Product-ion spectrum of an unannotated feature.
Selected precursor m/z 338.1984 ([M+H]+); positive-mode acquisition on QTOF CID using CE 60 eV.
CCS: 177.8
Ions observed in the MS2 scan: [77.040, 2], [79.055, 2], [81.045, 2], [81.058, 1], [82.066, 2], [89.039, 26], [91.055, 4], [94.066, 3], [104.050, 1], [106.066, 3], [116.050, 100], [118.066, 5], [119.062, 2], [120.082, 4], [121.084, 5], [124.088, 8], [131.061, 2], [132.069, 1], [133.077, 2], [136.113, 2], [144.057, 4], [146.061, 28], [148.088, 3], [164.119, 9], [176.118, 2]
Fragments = 164.119 C9H14N3+, 146.061 C9H8NO+, 124.088 C6H10N3+, 116.050 C8H6N+, 89.039 C7H5+
Diagnostic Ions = 91.055 = benzyl/tropylium
Formula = C19H23N5O
Rdbe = 11
Smiles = COc1cc(C#N)ccc1CN1CCCC1c1ccc(N(C)C)nn1
Name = 4-({2-[6-(dimethylamino)pyridazin-3-yl]pyrrolidin-1-yl}methyl)-3-methoxybenzonitrile
